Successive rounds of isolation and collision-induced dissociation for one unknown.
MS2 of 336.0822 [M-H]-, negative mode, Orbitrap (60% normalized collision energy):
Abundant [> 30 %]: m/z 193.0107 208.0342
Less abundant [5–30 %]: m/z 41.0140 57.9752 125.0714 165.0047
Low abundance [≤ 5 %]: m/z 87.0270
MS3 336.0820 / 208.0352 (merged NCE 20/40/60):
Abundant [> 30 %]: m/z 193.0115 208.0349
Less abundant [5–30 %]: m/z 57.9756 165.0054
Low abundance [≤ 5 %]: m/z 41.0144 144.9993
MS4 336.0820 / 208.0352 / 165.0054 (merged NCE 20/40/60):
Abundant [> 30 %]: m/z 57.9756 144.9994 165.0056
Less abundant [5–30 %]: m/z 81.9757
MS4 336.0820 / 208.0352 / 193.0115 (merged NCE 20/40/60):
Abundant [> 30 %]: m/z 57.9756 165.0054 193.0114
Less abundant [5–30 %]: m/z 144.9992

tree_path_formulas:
C15H15FN3O3S-, minus C6H8O3 gives C9H7FN3S-, minus CH3N2 gives C8H4FNS-
C15H15FN3O3S-, minus C6H8O3 gives C9H7FN3S-, minus CH3 gives C8H4FN3S-
Formula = C15H16FN3O3S
Smiles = O=C(O)CSc1nnc(-c2ccc(F)cc2)n1CC1CCCO1
